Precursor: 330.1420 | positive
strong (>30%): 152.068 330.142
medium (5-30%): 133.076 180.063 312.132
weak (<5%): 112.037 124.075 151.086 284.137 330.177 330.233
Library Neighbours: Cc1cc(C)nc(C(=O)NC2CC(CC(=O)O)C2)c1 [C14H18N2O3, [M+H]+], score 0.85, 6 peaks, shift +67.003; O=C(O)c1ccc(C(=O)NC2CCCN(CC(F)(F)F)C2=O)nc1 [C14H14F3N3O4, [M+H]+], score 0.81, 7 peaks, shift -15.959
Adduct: [M+H]+
Neutral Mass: 329.1351
Candidate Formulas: C15H18F3N3O2 (-1.2 ppm), C11H25FN3O3PS (+2.7 ppm), C16H22F2NO2P (-2.7 ppm), C8H18F3N9S (-3.3 ppm), C8H15F4N9O (+3.5 ppm); 25 CHNOPSFCl formulas within 5 ppm
Formula: C15H18F3N3O2
Fragments: 312.132 C15H17F3N3O+, 284.137 C14H17F3N3+, 180.063 C7H9F3NO+, 152.068 C6H9F3N+, 133.076 C8H9N2+
Rdbe: 7
Smiles: CCc1ccnc(C(=O)NC2CCCN(CC(F)(F)F)C2=O)c1
Instrument: Orbitrap ID-X
Collision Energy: 20% (normalized)
